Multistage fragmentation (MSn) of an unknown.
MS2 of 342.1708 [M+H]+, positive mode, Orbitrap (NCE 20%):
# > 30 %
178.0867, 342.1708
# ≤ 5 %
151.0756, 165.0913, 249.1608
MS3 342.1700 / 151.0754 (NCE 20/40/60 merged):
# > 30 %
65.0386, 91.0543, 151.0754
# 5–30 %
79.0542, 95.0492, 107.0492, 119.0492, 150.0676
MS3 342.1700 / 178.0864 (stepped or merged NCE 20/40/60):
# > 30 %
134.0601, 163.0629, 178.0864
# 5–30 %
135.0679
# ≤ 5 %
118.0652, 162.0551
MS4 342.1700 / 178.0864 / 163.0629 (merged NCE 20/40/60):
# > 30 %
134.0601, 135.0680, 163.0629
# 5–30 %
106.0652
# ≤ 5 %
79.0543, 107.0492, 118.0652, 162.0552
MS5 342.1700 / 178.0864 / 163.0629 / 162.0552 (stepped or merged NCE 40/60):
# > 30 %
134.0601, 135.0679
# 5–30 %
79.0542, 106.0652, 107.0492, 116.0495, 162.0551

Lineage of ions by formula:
C20H24NO4+, minus C11H13NO2 gives C9H11O2+
C20H24NO4+, minus C10H12O2 gives C10H12NO2+, minus CH3 gives C9H9NO2+, minus H gives C9H8NO2+
Question: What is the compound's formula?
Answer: C20H23NO4
Question: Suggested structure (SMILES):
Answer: c1(OC)c(OC)ccc2c1CN1CCc3cc(O)c(OC)cc3C1C2
Question: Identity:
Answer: (+)-Corypalmine
